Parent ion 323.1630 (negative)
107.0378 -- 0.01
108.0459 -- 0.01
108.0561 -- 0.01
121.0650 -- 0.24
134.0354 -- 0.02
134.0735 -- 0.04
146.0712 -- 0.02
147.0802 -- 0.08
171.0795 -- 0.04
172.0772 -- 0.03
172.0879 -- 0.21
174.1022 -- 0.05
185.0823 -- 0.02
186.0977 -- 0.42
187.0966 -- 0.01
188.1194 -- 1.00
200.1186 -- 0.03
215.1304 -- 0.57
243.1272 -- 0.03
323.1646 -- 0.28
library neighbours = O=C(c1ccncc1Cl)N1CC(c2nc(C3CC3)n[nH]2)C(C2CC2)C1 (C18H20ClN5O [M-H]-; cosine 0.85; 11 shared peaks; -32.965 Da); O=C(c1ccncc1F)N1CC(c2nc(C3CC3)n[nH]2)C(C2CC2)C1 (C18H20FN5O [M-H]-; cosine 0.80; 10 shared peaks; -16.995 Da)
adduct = [M-H]-
candidate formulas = C17H20N6O (+1.3 ppm), C15H30FO2PS (+4.5 ppm), C19H26F2S (-6.3 ppm); 34 CHNOPSFCl formulas within 10 ppm
formula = C17H20N6O
fragments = 215.1304 C12H15N4-, 188.1194 C11H14N3-, 121.0650 C8H9O-
smiles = O=C(c1cccnn1)N1CC(c2nc(C3CC3)n[nH]2)C(C2CC2)C1
instrument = Bruker timsTOF Pro 2
collision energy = 40 eV
ccs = 181.5
